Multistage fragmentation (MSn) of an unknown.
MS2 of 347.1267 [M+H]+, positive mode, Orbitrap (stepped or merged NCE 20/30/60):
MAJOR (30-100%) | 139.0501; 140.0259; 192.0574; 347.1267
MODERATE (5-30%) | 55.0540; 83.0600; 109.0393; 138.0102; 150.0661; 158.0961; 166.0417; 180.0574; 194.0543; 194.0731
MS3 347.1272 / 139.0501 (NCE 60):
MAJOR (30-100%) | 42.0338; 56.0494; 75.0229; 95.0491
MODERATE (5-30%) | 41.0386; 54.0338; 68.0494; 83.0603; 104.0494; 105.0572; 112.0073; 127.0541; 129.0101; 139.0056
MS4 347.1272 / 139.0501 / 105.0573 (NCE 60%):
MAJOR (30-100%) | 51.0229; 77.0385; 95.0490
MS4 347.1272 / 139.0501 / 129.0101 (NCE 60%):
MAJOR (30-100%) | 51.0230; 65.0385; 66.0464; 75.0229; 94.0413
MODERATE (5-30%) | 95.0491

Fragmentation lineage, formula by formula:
C17H20ClN4O2+, minus C11H13ClN2 gives C6H7N2O2+
1. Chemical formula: C17H19ClN4O2
2. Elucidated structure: c1cc(C(=O)NCC2CCN(c3ccc(Cl)cc3)C2)nc(OC)n1
